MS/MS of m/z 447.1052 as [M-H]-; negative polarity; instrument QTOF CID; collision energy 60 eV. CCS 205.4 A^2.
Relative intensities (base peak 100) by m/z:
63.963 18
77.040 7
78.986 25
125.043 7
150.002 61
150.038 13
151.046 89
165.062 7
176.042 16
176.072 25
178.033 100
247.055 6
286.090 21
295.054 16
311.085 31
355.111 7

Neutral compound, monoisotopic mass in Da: 448.1127. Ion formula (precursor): C21H23N2O5S2-. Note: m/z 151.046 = C8H9NS-. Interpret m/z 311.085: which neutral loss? C4H8O3S. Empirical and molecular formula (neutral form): C21H24N2O5S2. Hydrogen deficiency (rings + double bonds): 11. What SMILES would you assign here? COc1ccccc1C(=O)Nc1sc2c(c1C(=O)NC1CCS(=O)(=O)C1)CCCC2.
